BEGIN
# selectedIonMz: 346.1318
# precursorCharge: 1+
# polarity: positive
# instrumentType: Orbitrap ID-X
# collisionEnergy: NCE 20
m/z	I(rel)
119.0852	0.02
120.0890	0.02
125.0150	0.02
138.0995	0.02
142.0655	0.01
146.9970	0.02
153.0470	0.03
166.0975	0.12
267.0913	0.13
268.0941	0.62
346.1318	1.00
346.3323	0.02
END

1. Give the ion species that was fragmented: [M+H]+
2. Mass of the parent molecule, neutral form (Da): 345.1244
3. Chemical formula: C18H20ClN3O2
4. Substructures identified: amide, benzene ring, aryl chloride
5. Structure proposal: CC(Cc1cccc(Cl)c1)C(=O)N1CCc2nn(C)c(=O)cc2C1
